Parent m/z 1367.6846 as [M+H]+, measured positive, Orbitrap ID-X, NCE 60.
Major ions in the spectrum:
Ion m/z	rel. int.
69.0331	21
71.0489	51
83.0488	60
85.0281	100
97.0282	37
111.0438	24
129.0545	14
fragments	85.0281 C4H5O2+; 83.0488 C5H7O+; 71.0489 C4H7O+
formula	C65H106O30
name	Raddeanoside R8
smiles	CC1OC(OC2C(CO)OC(OCC3OC(OC(=O)C45CCC(C)(C)CC4C4=CCC6C7(C)CCC(OC8OCC(O)C(O)C8OC8OC(CO)C(O)C(O)C8OC8OC(C)C(O)C(O)C8O)C(C)(C)C7CCC6(C)C4(C)CC5)C(O)C(O)C3O)C(O)C2O)C(O)C(O)C1O
